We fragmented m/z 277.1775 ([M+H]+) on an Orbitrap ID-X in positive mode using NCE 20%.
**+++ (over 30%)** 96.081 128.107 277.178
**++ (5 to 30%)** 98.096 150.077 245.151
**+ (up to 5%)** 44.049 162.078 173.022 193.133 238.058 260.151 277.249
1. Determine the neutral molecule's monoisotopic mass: 276.1699
2. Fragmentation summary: 150.077 C6H8N5+, 128.107 C7H14NO+, 96.081 C6H10N+
3. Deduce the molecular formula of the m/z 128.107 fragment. C7H14NO+
4. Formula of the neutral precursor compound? C13H20N6O
5. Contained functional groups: methoxy; secondary amine; pyrrolidine; pyrimidine
6. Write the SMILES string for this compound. COCC1(CNc2cc(C)nc3ncnn23)CCCN1
